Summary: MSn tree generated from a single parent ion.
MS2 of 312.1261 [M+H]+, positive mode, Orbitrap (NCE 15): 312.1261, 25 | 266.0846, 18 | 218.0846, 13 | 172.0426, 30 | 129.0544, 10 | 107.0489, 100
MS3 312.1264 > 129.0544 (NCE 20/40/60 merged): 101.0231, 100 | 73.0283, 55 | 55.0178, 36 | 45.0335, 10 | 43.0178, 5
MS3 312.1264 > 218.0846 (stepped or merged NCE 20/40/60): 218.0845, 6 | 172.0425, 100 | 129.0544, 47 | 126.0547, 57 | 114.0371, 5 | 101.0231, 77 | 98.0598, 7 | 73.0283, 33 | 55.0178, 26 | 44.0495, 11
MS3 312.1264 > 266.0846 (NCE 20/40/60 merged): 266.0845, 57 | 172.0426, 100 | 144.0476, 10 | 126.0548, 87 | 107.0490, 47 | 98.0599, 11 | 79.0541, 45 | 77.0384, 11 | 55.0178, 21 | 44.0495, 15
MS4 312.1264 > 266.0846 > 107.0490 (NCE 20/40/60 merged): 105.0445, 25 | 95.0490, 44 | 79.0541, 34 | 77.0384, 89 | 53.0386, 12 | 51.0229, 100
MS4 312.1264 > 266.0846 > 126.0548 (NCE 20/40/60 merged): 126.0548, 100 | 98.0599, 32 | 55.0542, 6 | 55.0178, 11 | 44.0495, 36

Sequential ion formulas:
C15H22NO4S+ -(C9H13NOS)-> C6H9O3+
C15H22NO4S+ -(C6H6O)-> C9H16NO3S+
C15H22NO4S+ -(C2H6O)-> C13H16NO3S+ -(C6H9NO2S)-> C7H7O+
C15H22NO4S+ -(C2H6O)-> C13H16NO3S+ -(C7H8OS)-> C6H8NO2+
formula: C15H21NO4S
smiles: N1(C(=O)CCC(=O)OCC)CCSC(c2ccco2)CC1
